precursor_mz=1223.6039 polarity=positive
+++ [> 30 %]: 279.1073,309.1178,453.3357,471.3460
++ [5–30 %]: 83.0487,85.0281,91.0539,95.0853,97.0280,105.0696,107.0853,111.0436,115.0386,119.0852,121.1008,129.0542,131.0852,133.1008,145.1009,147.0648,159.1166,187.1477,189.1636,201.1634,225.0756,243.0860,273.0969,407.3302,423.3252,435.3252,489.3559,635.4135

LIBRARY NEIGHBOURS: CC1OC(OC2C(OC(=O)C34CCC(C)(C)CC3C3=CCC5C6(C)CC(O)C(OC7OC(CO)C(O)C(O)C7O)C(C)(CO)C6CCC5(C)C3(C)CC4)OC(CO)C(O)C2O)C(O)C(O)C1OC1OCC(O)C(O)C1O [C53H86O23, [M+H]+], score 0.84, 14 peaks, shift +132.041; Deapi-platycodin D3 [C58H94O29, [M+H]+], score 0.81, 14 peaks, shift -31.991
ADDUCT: [M+H]+
FORMULA: C58H94O27
FRAGMENTS: 635.4135 C36H59O9+; 309.1178 C12H21O9+; 279.1073 C11H19O8+; 129.0542 C6H9O3+; 85.0281 C4H5O2+
NP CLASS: Terpenoids > Triterpenoids
NAME: Polygalasaponin V
SMILES: O1CC(O)(CO)C(O)C1OC1C(O)C(OC2C(OC(=O)C34CCC(C)(C)CC3C3=CCC5C6(C)CC(O)C(OC7OC(CO)C(O)C(O)C7O)C(C)(CO)C6CCC5(C)C3(C)CC4)OC(CO)C(O)C2O)OC(C)C1OC1OCC(O)C(O)C1O
MAIN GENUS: Polygala
INSTRUMENT: Orbitrap ID-X, MSn scans merged into one pseudo-MS2
COLLISION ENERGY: NCE 15/20/40/60 merged
